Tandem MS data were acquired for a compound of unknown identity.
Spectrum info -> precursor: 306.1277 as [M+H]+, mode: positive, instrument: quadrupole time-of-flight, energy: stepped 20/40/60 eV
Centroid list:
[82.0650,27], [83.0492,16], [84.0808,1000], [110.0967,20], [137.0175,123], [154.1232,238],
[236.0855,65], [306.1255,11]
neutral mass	305.1198
fragments	236.0855 C11H14N3OS+, 154.1232 C9H16NO+, 137.0175 C6H5N2S+, 84.0808 C5H10N+
formula	C15H19N3O2S
smiles	c1cc(-c2noc(CN(CC3CCOC3)C3CC3)n2)cs1
name	N-[(oxolan-3-yl)methyl]-N-{[3-(thiophen-3-yl)-1,2,4-oxadiazol-5-yl]methyl}cyclopropanamine
